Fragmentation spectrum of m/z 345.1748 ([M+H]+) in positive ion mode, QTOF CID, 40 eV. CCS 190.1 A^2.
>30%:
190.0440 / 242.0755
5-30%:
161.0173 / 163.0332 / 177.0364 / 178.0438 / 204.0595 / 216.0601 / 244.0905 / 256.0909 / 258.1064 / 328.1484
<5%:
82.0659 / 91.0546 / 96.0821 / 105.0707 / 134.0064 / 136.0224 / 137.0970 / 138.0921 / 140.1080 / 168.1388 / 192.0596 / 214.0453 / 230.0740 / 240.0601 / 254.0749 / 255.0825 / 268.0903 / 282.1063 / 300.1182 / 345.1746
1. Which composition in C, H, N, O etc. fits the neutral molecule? C18H24N4OS
2. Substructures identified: primary amine, piperidine, thiophene
3. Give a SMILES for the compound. C1COC(C2CCN(c3cncc(-c4cccs4)n3)CC2)C(N)C1
